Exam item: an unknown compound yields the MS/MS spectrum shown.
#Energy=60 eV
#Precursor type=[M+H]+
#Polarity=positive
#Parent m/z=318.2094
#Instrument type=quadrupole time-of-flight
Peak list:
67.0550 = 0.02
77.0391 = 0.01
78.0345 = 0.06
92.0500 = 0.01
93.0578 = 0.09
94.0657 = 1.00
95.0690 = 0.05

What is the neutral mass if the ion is [M+H]+? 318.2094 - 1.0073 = 317.2021 Da.
Elemental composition C17H24FN5 (+1.7 ppm, RDBE 8), picked from 9 formulas within 10 ppm.
Going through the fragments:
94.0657 C6H8N+, loss of C11H17FN4
78.0345 C5H4N+, loss of C12H21FN4
Fragment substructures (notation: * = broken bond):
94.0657 *Cc1ccn(C)c1
78.0345 *c1ccn(C)c1
What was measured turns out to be CN(Cc1ccn(C)c1)CC1CC(F)CN1Cc1cncnc1, i.e. C17H24FN5.
